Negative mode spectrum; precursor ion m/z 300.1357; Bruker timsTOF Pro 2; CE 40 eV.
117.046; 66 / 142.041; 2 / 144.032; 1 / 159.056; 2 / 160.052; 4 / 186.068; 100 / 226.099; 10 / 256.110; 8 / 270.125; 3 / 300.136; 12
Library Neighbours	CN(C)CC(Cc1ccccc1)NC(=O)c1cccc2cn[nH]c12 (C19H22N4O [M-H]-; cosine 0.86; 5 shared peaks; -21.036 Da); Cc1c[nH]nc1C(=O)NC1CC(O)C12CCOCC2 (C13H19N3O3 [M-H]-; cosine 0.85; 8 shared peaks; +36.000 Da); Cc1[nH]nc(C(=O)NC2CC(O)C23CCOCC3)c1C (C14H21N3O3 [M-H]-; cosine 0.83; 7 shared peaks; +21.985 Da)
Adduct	[M-H]-
Formula	C16H19N3O3
Groups	amide; alcohol; pyridine
Smiles	O=C(NC1CC(O)C12CCOCC2)c1c[nH]c2cccnc12
